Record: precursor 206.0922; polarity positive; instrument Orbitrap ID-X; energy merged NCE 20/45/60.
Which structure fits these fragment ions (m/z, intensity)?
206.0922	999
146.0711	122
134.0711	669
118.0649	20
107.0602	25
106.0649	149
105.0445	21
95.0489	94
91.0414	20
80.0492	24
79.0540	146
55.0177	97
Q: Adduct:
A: [M+H]+
Q: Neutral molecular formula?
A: C10H11N3O2
Q: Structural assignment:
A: Cc1cnc2nn(CCC(=O)O)cc2c1
Q: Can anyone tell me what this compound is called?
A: 3-(5-methyl-2H-pyrazolo[3,4-b]pyridin-2-yl)propanoic acid
